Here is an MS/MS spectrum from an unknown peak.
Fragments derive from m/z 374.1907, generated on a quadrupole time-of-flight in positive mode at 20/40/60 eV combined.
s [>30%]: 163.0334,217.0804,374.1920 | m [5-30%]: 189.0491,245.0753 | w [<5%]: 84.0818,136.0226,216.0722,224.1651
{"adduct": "[M+H]+", "formula": "C20H27N3O2S", "smiles": "CCOC1CCN(C(=O)C2CCN(c3nc4ccccc4s3)CC2)CC1"}
